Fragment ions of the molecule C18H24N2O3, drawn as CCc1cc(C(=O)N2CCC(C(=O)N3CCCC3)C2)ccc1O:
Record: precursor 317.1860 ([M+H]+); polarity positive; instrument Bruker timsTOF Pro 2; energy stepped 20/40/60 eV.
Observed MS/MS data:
mass height
77.0388 20
84.0809 7
91.0545 12
93.0703 4
98.0604 7
103.0545 16
121.0653 7
140.1075 24
149.0602 100
169.1341 80
317.1864 24
CCS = 179.3
